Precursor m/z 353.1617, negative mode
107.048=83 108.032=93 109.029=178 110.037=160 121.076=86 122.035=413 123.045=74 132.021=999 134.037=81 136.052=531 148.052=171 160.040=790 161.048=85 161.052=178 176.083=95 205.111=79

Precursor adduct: [M-H]-
Which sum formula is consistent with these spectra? C19H22N4O3
PRECURSOR_FORMULA: C19H21N4O3-
Top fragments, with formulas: 160.040 C9H6NO2-; 136.052 C6H6N3O-; 122.035 C5H4N3O-; 108.032 C5H4N2O-; 107.048 C7H7O-
Which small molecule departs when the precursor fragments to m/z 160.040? C10H15N3O
Write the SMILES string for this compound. c1cnc(N2CCCC(NCc3cc4cc(OC)ccc4o3)C2)c(=O)[nH]1
Which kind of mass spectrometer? Bruker timsTOF Pro 2
Collision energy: 60 eV
Collision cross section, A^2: 191.8
